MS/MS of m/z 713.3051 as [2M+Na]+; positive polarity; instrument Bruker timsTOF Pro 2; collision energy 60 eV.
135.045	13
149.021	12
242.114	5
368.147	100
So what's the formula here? C19H23NO5. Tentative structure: O=C(O)C1CC(C(=O)N(Cc2ccc3c(c2)OCO3)C2CCCC2)C1.
